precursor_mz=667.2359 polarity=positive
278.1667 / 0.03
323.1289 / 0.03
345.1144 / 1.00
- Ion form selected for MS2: [2M+Na]+
- Best-fit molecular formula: C15H16F2N4O2
- Which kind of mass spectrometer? Bruker timsTOF Pro 2
- CE: 20 eV
- Collision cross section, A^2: 238.2
